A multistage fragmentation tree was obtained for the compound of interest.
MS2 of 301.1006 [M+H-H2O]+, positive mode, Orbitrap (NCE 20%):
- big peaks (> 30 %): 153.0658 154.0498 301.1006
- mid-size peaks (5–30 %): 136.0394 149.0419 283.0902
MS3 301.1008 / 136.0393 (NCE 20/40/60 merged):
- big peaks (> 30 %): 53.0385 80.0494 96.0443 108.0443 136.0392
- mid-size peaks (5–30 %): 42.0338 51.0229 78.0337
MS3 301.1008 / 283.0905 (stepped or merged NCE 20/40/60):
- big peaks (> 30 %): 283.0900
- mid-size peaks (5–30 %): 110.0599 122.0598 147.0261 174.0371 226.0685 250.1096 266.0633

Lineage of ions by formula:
C16H17N2O2S+, minus C9H11NS gives C7H6NO2+
C16H17N2O2S+, minus H2O gives C16H15N2OS+
Question: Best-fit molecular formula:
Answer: C16H18N2O3S
Question: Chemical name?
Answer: N-[(4-hydroxy-4,5,6,7-tetrahydro-1-benzothiophen-4-yl)methyl]-1-methyl-2-oxo-1,2-dihydropyridine-3-carboxamide
Question: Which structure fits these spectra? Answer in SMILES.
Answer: Cn1cccc(C(=O)NCC2(O)CCCc3sccc32)c1=O
